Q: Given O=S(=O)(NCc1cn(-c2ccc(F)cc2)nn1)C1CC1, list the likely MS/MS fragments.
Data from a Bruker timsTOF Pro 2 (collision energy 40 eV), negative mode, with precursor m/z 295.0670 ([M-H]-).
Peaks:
mass=63.9643;height=7 = O2S-
mass=78.9736;height=4 = HNO2S-
mass=120.0118;height=100 = C3H6NO2S-
mass=134.0393;height=7
